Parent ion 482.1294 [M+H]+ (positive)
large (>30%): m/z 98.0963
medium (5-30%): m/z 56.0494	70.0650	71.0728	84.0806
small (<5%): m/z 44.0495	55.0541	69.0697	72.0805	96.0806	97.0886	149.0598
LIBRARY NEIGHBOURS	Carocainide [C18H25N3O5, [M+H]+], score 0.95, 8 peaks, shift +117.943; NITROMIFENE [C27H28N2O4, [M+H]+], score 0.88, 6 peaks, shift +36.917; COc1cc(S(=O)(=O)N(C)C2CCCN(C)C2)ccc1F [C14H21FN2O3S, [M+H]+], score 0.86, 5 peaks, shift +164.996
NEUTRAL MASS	481.1227
CANDIDATE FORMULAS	C22H28Cl2F3NOS (+0.1 ppm), C25H24ClN3O3S (-1.2 ppm), C11H26ClF5N7O2PS (+1.3 ppm), C14H20FN7O11 (+3.4 ppm), C23H17F2N5O5 (+4.9 ppm); 187 CHNOPSFCl formulas within 5 ppm
FORMULA	C25H24ClN3O3S
PRECURSOR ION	C25H25ClN3O3S+
DIAGNOSTIC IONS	70.0650 = pyrrolinium (proline/pyrrolidine immonium)
GROUPS	methoxy; tertiary amine; benzene ring; pyrrolidine; thiophene; pyrimidine; aryl chloride
SMILES	COc1cc(-n2cnc3cc(-c4ccc(Cl)cc4)sc3c2=O)ccc1OCCN1CCCC1
INSTRUMENT	Orbitrap ID-X
COLLISION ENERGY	45% (normalized)
